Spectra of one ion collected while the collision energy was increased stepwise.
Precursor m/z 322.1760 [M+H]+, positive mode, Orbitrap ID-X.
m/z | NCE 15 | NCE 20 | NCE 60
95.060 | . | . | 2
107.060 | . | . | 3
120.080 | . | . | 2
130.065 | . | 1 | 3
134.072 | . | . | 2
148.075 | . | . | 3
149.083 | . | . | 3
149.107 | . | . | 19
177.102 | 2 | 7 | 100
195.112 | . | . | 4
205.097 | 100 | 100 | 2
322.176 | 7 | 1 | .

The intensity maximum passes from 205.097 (C11H13N2O2+) at low energy to 177.102 (C10H13N2O+) at high energy.
Elemental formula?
C16H23N3O4
Report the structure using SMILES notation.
CC(C)C(NC(=O)Cn1nc2c(cc1=O)CCCCC2)C(=O)O
